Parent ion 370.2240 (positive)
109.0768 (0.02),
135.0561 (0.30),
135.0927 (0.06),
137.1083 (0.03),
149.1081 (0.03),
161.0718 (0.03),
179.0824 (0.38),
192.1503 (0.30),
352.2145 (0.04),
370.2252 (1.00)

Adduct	[M+H]+
Formula	C20H27N5O2
Smiles	Cc1cc(N)ncc1C1CCN(C(=O)c2n[nH]c3c2CC(C)OC3C)CC1
Instrument	Bruker timsTOF Pro 2
Collision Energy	stepped 20/40/60 eV
Ccs	195.2
